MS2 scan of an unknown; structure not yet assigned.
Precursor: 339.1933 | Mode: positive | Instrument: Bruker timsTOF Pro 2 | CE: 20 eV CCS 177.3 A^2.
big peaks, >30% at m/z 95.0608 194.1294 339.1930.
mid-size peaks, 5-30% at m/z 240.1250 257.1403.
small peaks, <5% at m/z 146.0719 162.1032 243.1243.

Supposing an [M+H]+ ion, M works out to 339.1933 - 1.0073 = 338.1860 Da.
Accurate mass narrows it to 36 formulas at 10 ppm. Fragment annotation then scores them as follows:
C18H22N6O +1.5 ppm, 100%
C16H32FO2PS +4.6 ppm, 96%
C17H26N2O5 +5.5 ppm, 100%
C15H28F2N2O2S +6.1 ppm, 96%
Fragment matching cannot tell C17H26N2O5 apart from C18H22N6O; the correct formula is C18H22N6O (+1.5 ppm, RDBE 11).
Explained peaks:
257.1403 C14H17N4O+, loss of C4H6N2
240.1250 C13H14N5+, loss of C5H9NO
194.1294 C10H16N3O+, loss of C8H7N3
146.0719 C8H8N3+, loss of C10H15N3O
95.0608 C5H7N2+, loss of C13H16N4O
Fragment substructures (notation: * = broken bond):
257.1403 *CN1CC(OC)CC1c1nc(-c2cccnc2)c[nH]1
194.1294 *C1CC(OC)CN1Cc1cnn(C)c1
146.0719 *c1nc(-c2cccnc2)c[nH]1
95.0608 *Cc1cnn(C)c1
All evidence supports C18H22N6O with the connectivity COC1CC(c2nc(-c3cccnc3)c[nH]2)N(Cc2cnn(C)c2)C1.
